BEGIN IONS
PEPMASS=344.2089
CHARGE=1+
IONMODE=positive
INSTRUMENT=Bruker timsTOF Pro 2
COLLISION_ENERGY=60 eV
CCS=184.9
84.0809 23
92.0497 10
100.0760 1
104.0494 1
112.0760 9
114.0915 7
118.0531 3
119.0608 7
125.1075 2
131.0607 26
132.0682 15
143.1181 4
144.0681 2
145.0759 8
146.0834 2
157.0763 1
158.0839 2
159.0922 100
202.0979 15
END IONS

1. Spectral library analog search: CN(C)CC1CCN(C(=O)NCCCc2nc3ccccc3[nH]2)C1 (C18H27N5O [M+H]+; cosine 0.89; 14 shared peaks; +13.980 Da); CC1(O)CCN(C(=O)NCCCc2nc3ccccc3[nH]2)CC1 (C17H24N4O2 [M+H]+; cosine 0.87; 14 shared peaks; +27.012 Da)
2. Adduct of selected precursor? [M+H]+
3. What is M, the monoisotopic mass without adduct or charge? 343.2008
4. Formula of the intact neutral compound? C18H25N5O2
5. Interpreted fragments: 202.0979 C11H12N3O+; 159.0922 C10H11N2+; 132.0682 C8H8N2+; 131.0607 C8H7N2+; 84.0809 C5H10N+
6. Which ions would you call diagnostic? 84.0809 = tetrahydropyridinium (piperidine type)
7. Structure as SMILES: CNC(=O)C1CCCN(C(=O)NCCCc2nc3ccccc3[nH]2)C1
